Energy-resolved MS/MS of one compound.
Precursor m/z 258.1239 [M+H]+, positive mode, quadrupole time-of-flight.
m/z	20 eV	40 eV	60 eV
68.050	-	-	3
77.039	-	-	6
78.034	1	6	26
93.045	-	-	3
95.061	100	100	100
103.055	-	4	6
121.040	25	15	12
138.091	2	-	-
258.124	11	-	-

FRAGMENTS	121.040 C6H5N2O+, 95.061 C5H7N2+, 78.034 C5H4N+
FORMULA	C14H15N3O2
SMILES	O=C(Nc1ccncc1)NC(CO)c1ccccc1
